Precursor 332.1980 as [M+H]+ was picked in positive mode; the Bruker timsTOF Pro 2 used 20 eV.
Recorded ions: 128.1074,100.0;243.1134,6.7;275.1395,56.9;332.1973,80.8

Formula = C18H25N3O3
Smiles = COC1CCN(CC(=O)Nc2ccccc2C(=O)NC2CC2)CC1
